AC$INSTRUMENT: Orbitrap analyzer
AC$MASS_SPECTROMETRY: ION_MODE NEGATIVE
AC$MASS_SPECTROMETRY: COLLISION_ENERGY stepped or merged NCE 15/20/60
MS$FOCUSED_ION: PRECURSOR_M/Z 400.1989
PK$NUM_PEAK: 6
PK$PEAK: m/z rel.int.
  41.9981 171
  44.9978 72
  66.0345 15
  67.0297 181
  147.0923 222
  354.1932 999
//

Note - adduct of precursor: [M+HCOO]-
Formula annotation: C19H25N5O2
Which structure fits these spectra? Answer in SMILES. Cc1nc(C2CC2)nc(C)c1C(=O)NC1CC(Cn2cccn2)CC1O
